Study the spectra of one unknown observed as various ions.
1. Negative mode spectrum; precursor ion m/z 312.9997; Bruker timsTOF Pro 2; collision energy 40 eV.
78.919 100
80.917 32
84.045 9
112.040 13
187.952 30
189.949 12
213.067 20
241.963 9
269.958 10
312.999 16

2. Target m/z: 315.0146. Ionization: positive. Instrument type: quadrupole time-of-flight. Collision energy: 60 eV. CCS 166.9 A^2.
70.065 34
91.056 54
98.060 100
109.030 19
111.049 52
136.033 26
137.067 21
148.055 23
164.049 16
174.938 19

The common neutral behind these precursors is 314.0070 from 312.9997 as [M-H]-, 314.0073 from 315.0146 as [M+H]+.
{"formula": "C12H12BrFN2O2", "fragments": "from the [M-H]- precursor, 269.958 C10H6BrFNO2-, 213.067 C12H9N2O2-, 187.952 C6H4BrFN-, 112.040 C5H6NO2-, 78.919 Br-", "smiles": "CN1CC(C(=O)Nc2ccc(F)c(Br)c2)CC1=O", "name": "N-(3-bromo-4-fluorophenyl)-1-methyl-5-oxopyrrolidine-3-carboxamide"}
